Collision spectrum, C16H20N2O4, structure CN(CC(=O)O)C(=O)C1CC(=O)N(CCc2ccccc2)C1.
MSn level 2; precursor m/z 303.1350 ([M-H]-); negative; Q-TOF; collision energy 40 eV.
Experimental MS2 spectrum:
214.087 (313), 186.094 (26), 155.082 (26), 138.057 (23), 126.056 (361), 124.040 (95), 118.067 (23), 112.077 (61), 112.041 (79), 111.033 (999), 110.060 (318), 110.024 (293), 108.044 (26), 95.037 (127), 88.040 (160), 82.029 (519)
